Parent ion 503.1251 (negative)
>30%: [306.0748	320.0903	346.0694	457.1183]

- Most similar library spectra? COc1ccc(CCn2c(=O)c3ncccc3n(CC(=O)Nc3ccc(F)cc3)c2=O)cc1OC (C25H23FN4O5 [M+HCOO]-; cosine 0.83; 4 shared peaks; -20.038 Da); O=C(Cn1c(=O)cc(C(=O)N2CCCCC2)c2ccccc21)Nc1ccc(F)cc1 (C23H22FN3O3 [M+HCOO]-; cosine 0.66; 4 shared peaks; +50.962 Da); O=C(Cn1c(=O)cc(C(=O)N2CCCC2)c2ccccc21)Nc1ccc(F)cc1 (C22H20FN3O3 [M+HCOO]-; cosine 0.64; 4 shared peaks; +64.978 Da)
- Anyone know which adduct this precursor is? [M+HCOO]-
- Possible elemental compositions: C23H24Cl2N4O2 (-1.6 ppm), C26H19FN2O5 (-2.0 ppm), C18H26ClF3N2O4S (+3.3 ppm); 173 CHNOPSFCl formulas within 5 ppm
- Write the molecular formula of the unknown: C26H19FN2O5
- Major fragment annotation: 457.1183 C26H18FN2O5-
- What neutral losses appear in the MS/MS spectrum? CH2O2 (formic acid from the adduct) to 457.1183
- Translate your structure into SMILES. O=C(Cn1cc(C(=O)c2ccccc2)c(=O)c2cc3c(cc21)OCCO3)Nc1ccc(F)cc1
- Instrument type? Orbitrap ID-X
- Collision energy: 30% (normalized)
